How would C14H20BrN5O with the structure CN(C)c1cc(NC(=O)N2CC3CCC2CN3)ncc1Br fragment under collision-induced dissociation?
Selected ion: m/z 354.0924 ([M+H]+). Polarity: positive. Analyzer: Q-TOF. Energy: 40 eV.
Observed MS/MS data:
strong (>30%): 241.9927 [C8H9BrN3O+]
medium (5-30%): 113.1079 [C6H13N2+] 198.9868 [C7H8BrN2+]
weak (<5%): 120.0684 [C7H8N2+] 96.0813 [C6H10N+] 119.0610 [C7H7N2+] 148.0512
